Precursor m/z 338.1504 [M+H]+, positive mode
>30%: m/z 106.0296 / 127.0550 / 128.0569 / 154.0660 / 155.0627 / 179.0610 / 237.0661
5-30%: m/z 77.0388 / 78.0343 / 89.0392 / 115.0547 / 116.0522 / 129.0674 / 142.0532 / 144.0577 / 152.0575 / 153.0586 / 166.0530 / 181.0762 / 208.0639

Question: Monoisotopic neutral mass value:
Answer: 337.1426
Question: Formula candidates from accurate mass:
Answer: C13H24ClF4NO2 (-0.1 ppm), C19H19N3O3 (+1.4 ppm), C12H24FN5OS2 (+7.4 ppm), C16H29Cl2NS (+9.9 ppm), C11H20FN5O6 (+10.0 ppm); 50 CHNOPSFCl formulas within 10 ppm
Question: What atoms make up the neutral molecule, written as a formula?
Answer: C19H19N3O3
Question: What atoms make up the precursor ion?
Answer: C19H20N3O3+
Question: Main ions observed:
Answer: 237.0661 C14H9N2O2+, 181.0762 C12H9N2+, 179.0610 C12H7N2+, 155.0627 C10H7N2+, 77.0388 C6H5+
Question: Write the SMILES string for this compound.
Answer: CC1CN(C(=O)c2cc(-c3ccco3)nn2-c2ccccc2)CCO1
Question: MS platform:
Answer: Bruker timsTOF Pro 2
Question: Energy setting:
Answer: 60 eV
Question: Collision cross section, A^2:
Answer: 182.1
